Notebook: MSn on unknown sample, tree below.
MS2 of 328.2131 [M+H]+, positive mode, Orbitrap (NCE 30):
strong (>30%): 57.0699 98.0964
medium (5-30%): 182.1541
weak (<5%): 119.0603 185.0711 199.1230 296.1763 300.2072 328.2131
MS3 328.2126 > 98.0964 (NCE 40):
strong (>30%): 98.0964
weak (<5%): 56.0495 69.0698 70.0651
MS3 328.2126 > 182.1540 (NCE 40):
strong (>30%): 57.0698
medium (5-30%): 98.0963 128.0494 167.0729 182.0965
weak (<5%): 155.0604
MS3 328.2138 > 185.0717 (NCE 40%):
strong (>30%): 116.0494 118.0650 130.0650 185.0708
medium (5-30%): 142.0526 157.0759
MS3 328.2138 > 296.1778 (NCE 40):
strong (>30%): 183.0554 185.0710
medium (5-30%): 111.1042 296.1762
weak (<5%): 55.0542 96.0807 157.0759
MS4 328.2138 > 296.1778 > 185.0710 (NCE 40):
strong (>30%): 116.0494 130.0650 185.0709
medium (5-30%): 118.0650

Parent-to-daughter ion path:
C18H26N5O+ -(C12H14N4O)-> C6H12N+
C18H26N5O+ -(C7H6N4)-> C11H20NO+
C18H26N5O+ -(H4N2)-> C18H22N3O+
Q: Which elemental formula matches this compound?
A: C18H25N5O
Q: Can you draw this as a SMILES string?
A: C1CC(Cn2cc(-c3ccccn3)nn2)CCN1C(=O)C(C)(C)C
